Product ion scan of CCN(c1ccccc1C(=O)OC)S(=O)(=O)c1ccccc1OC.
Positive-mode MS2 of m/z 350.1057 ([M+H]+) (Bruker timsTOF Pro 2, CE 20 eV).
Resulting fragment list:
m/z | 130.066 | 132.045 | 146.061 | 164.071 | 171.012 | 179.095 | 300.070 | 318.080
RA | 0.05 | 0.03 | 0.02 | 0.18 | 0.09 | 1.00 | 0.03 | 0.15
annotation | C9H8N+ | C8H6NO+ | C9H8NO+ | C9H10NO2+ | C7H7O3S+ | C10H13NO2+ | C16H14NO3S+ | C16H16NO4S+
CCS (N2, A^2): 168.4
